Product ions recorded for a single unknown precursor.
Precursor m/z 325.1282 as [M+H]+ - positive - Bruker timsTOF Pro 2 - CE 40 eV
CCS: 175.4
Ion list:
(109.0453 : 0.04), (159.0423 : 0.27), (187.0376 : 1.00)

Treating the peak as [M+H]+ leaves a neutral of 325.1282 - 1.0073 = 324.1209 Da.
Taking C15H15F3N4O from the 52 candidates at 10 ppm (+3.5 ppm error, RDBE 9).
Proposed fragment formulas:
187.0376 C9H6F3O+, loss of C6H10N4
159.0423 C8H6F3+, loss of C7H10N4O
The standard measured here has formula C15H15F3N4O and structure Cc1ccc(C(=O)Nc2nnc(C3CC3)n2C)cc1C(F)(F)F.
